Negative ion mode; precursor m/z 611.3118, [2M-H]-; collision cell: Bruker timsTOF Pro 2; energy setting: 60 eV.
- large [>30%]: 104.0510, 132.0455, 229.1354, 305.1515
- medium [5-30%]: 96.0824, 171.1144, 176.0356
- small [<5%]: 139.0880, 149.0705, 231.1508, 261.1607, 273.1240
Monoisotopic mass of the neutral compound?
306.1580
Precursor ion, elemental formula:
C32H43N4O8-
Annotated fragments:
305.1515 C16H21N2O4-, 261.1607 C15H21N2O2-, 229.1354 C14H17N2O-, 176.0356 C9H6NO3-, 171.1144 C8H15N2O2-, 132.0455 C8H6NO-, 104.0510 C7H6N-, 96.0824 C6H10N-
Determine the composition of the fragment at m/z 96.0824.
C6H10N-
Formula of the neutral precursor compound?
C16H22N2O4
Rings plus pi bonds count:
7
Structural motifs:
carboxylic acid; methoxy; urea; benzene ring; piperidine
SMILES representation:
COC1(C)CCCN(C(=O)NCc2cccc(C(=O)O)c2)C1
